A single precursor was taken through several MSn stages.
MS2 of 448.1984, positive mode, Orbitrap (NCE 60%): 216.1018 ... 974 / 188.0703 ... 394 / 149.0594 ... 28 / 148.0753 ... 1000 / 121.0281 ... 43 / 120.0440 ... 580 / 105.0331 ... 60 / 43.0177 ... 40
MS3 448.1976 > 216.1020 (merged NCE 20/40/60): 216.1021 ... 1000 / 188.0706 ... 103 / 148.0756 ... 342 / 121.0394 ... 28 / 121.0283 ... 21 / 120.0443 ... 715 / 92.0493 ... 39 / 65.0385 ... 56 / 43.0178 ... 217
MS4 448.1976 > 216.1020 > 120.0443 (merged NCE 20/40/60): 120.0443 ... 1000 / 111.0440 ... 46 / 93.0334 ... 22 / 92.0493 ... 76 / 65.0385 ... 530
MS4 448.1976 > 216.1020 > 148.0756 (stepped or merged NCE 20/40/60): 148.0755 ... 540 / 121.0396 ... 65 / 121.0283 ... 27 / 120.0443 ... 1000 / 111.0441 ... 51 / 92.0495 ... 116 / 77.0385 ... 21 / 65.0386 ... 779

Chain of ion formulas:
C24H26N5O4+ -(C11H12N4O2)-> C13H14NO2+ -(C6H8O)-> C7H6NO+
C24H26N5O4+ -(C11H12N4O2)-> C13H14NO2+ -(C4H4O)-> C9H10NO+
{"adduct": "[M+H]+", "formula": "C24H25N5O4", "smiles": "c1cccc(OC)c1NC(=O)c1nnn(Cc2nc(-c3ccc(OCC)cc3)oc2C)c1C"}
